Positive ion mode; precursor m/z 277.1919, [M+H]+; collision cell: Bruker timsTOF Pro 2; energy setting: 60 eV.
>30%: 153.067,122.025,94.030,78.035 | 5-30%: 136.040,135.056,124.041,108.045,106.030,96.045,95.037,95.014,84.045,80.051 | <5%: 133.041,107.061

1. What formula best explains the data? C16H24N2O2
2. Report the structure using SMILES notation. CC(C)Oc1ccc(C(=O)N(C)C(C)C2(C)CC2)cn1
